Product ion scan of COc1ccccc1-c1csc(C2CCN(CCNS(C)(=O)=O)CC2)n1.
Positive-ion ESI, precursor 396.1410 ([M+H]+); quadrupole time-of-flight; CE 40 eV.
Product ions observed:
ProductMz | int | annotation
122.0279 | 14 | C3H8NO2S+
180.0490 | 18 | 
192.0485 | 27 | C10H10NOS+
203.0859 | 86 | 
243.0713 | 14 | C14H13NOS+
244.0795 | 27 | C14H14NOS+
247.0576 | 14 | 
258.0957 | 86 | C15H16NOS+
275.1223 | 23 | C15H19N2OS+
301.1379 | 29 | C17H21N2OS+
394.1252 | 15 | 
396.1422 | 100 | C18H26N3O3S2+
CCS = 181.2
